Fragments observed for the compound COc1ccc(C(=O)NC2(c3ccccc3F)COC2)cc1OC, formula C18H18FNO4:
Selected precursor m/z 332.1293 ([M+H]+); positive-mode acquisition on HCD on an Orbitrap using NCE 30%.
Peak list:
332.1288 130
165.0545 999
164.0705 253
151.0553 63
139.0752 41
123.0603 65
109.0447 55
103.0541 22
